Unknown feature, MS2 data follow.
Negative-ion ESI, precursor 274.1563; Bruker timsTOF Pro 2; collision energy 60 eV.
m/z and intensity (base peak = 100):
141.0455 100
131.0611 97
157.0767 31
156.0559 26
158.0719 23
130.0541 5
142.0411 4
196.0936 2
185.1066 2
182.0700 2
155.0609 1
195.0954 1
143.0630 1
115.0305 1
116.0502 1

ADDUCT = [M-H]-
PRECURSOR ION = C15H20N3O2-
FORMULA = C15H21N3O2
SMILES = COCC(C)(CCO)Nc1ncnc2c(C)cccc12
